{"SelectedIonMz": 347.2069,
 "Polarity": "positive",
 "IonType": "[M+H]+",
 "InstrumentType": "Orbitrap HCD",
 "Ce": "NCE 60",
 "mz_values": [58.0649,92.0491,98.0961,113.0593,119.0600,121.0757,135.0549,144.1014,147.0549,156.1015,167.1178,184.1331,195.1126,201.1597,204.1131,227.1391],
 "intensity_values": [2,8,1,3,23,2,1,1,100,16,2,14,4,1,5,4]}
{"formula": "C18H26N4O3", "smiles": "COC(=O)C1CCN(CCCNC(=O)c2cc3c(ccn3C)[nH]2)CC1"}
